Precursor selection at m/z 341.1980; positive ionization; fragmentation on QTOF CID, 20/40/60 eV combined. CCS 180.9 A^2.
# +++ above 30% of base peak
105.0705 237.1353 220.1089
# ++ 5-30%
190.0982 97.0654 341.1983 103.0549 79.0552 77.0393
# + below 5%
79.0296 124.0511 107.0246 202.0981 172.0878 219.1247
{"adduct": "[M+H]+", "formula": "C19H24N4O2", "smiles": "c1(C(=O)NCC2(NC(C)c3ccccc3)CCOCC2)cnccn1"}
